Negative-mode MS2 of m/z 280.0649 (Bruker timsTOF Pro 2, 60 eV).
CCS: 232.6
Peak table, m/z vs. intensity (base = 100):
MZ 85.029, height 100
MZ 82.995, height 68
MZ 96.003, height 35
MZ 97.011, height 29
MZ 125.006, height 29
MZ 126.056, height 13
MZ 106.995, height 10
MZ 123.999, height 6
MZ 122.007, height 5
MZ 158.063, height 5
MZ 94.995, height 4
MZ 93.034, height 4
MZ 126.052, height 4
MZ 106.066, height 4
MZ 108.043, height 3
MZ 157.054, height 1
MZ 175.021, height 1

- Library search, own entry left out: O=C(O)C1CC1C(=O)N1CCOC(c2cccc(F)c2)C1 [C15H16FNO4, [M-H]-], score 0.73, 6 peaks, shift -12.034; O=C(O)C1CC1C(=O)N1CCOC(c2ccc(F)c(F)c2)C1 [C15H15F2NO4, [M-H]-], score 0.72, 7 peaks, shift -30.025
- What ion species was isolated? [M-H]-
- Assigned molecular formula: C13H15NO4S
- Which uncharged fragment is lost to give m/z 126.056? C7H6O2S
- Functional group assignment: carboxylic acid, amide, morpholine, thiophene
- Proposed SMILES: C1(c2cccs2)CN(C(=O)C2(C(=O)O)CC2)CCO1
